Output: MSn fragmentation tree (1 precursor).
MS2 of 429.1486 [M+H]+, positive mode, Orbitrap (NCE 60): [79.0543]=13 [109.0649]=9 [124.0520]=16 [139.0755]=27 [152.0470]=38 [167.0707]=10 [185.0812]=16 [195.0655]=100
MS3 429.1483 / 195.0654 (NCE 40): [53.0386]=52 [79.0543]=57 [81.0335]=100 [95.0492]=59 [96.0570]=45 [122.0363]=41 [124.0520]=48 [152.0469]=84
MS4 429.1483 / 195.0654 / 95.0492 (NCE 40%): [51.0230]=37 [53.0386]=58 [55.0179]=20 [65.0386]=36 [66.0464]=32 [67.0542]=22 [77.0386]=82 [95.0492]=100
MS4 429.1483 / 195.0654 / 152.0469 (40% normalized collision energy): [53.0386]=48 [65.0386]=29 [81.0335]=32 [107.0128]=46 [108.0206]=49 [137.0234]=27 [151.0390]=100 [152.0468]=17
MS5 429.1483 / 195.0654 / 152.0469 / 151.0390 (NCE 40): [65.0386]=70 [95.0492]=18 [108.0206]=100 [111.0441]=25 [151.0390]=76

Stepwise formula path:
C22H25N2O5S+, minus C12H14N2OS gives C10H11O4+, minus C2H3O gives C8H8O3+, minus H gives C8H7O3+
formula	C22H24N2O5S
smiles	COCCN(C(=O)c1cc(OC)c(OC)c(OC)c1)c1nc(-c2ccccc2)cs1
name	Eact
